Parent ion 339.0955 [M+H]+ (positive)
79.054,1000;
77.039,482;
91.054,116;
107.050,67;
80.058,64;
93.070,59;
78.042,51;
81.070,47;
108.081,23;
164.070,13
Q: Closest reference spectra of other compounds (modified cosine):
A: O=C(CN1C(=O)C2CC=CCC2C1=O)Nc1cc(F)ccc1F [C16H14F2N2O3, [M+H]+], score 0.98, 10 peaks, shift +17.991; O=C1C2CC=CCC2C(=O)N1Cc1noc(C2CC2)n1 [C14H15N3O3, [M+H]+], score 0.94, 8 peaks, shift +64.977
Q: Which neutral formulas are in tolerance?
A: C16H13F3N2O3 (+1.2 ppm), C13H14F4N2O4 (-2.2 ppm), C17H20FO2PS (-6.9 ppm), C16H19ClN2O2S (+7.8 ppm), C11H11F5N6O (-9.5 ppm); 100 CHNOPSFCl formulas within 10 ppm
Q: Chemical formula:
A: C16H13F3N2O3
Q: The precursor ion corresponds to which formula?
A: C16H14F3N2O3+
Q: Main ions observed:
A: 93.070 C7H9+; 91.054 C7H7+; 81.070 C6H9+; 79.054 C6H7+; 77.039 C6H5+
Q: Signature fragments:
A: 77.039 = phenyl
Q: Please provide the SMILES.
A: O=C(CN1C(=O)C2CC=CCC2C1=O)Nc1ccc(F)c(F)c1F
Q: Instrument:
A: Bruker timsTOF Pro 2
Q: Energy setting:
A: 60 eV
Q: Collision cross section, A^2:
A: 173.8
